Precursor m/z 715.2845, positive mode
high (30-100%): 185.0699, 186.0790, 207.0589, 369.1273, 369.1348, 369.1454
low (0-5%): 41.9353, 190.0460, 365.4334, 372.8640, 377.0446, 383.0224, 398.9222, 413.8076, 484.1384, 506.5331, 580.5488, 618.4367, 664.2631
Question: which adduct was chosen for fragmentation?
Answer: [2M+Na]+
Question: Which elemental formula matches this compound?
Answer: C17H22N4O2S
Question: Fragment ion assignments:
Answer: 207.0589 C10H11N2OS+
Question: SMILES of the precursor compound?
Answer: CCc1ccnc(CNC(=O)N2CCOC(c3nc(C)cs3)C2)c1
Question: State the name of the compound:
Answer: N-[(4-ethylpyridin-2-yl)methyl]-2-(4-methyl-1,3-thiazol-2-yl)morpholine-4-carboxamide
Question: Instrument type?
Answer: Bruker timsTOF Pro 2
Question: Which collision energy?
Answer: 60 eV
Question: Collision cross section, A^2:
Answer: 259.4
